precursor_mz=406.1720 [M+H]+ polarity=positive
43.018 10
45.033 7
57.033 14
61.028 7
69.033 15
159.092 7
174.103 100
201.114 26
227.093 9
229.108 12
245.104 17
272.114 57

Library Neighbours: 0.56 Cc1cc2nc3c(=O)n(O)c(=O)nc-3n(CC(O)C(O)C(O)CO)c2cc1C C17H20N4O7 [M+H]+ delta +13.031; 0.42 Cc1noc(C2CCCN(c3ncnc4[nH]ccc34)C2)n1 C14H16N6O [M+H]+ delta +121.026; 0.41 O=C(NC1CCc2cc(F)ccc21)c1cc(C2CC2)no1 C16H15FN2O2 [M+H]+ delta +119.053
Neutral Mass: 405.1648
Formula: C18H23N5O6
Precursor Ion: C18H24N5O6+
Class: Organoheterocyclic compounds / Pteridines and derivatives
Np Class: Alkaloids / Pseudoalkaloids
Smiles: Cc1cc2nc3c(=O)[nH]c(=O)nc-3n(CC(O)C(O)C(O)CO)c2cc1N(C)C
Name: Roseoflavin
Main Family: Streptomycetaceae
Instrument: Orbitrap ID-X
Collision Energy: NCE 60%
